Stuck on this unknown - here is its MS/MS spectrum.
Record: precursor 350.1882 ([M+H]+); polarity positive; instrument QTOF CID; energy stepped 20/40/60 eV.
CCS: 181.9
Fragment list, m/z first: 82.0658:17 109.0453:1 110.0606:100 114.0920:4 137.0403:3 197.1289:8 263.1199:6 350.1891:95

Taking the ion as [M+H]+, the neutral mass is 350.1882 - 1.0073 = 349.1809 Da.
Taking C18H24FN3O3 from the 39 candidates at 10 ppm (+2.2 ppm error, RDBE 8).
With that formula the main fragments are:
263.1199 C14H16FN2O2+, loss of morpholine (C4H9NO)
197.1289 C10H17N2O2+, loss of C8H8FNO
114.0920 C6H12NO+, loss of C12H13FN2O2
82.0658 C5H8N+, loss of C13H17FN2O3
Fragment-to-structure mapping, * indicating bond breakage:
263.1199 *CCN1CC(NC(=O)c2ccc(F)c(C)c2)CC1=O
197.1289 *C1CC(=O)N(CCN2CCOCC2)C1
114.0920 *CCN1CCOCC1
Matched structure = 4-fluoro-3-methyl-N-{1-[2-(morpholin-4-yl)ethyl]-5-oxopyrrolidin-3-yl}benzamide, C18H24FN3O3, Cc1cc(C(=O)NC2CC(=O)N(CCN3CCOCC3)C2)ccc1F
